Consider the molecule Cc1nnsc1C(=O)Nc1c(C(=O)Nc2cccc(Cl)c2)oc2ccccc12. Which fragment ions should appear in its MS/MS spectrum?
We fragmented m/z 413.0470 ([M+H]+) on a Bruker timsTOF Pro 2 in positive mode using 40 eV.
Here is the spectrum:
<peak_mz>98.990 101.017 126.011 130.029 132.045 154.006 160.040 170.060 186.019 199.063 202.032 230.027 232.043 286.028 295.027 313.038</peak_mz>
<int>7 9 4 4 6 10 7 7 100 10 8 5 12 16 5 23</int>
<label>"" "C3H5N2S+" "C6H5ClN+" "C8H4NO+" "C8H6NO+" "C7H5ClNO+" "C9H6NO2+" "" "C10H4NO3+" "" "" "" "" "C13H8N3O3S+" "C16H8ClN2O2+" "C16H10ClN2O3+"</label>
Collision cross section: 202.3
